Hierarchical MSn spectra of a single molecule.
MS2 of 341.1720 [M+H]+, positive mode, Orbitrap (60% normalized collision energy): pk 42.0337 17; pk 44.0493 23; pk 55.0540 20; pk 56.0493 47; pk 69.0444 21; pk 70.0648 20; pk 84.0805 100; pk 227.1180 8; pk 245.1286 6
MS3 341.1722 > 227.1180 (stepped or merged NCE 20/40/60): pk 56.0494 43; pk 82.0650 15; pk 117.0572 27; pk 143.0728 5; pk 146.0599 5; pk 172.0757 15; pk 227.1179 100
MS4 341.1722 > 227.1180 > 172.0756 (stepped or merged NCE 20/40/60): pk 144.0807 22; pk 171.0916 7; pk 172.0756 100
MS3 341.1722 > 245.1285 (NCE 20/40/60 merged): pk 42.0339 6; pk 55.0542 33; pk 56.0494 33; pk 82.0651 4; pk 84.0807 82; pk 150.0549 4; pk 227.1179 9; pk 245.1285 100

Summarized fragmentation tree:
C17H21N6O2+ -(C3H6N4O)-> C14H15N2O+ -(C3H5N)-> C11H10NO+
C17H21N6O2+ -(C3H4N4)-> C14H17N2O2+
Formula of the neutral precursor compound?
C17H20N6O2
Suggested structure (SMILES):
Cn1nnc(CN2CCC(c3c[nH]c4ccc(C(=O)O)cc34)CC2)n1
